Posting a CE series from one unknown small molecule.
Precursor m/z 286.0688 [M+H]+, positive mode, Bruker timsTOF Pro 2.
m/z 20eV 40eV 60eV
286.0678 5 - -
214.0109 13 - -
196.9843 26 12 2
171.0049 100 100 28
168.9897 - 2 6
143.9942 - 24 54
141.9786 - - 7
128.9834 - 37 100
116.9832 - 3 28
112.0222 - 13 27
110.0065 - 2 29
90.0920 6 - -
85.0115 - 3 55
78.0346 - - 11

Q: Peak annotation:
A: 214.0109 C7H8N3OS2+, 196.9843 C7H5N2OS2+, 171.0049 C6H7N2S2+, 78.0346 C5H4N+
Q: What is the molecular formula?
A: C11H15N3O2S2
Q: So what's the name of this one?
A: 3-(1-hydroxy-2-methylpropan-2-yl)-1-{5-methylthieno[2,3-d][1,3]thiazol-2-yl}urea
Q: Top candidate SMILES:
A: Cc1cc2sc(NC(=O)NC(C)(C)CO)nc2s1
